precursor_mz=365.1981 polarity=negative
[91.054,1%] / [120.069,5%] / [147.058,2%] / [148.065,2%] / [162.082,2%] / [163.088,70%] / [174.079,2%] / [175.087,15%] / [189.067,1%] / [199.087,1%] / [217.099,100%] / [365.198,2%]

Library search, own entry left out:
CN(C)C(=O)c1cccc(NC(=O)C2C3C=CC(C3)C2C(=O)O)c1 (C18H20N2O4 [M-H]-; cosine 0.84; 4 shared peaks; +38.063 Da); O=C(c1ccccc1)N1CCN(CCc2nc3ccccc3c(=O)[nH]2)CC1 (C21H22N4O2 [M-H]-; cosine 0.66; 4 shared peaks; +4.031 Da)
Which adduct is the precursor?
[M-H]-
Top-ranked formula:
C21H26N4O2
Fragment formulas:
217.099 C12H13N2O2-, 175.087 C10H11N2O-, 163.088 C9H11N2O-, 120.069 C7H8N2-
Annotated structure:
CC(=O)Nc1ccc(NC(=O)C2CN(Cc3ccccc3)CC2N)cc1C
Which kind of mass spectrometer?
Bruker timsTOF Pro 2
Which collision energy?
40 eV
Collision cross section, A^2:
203.7
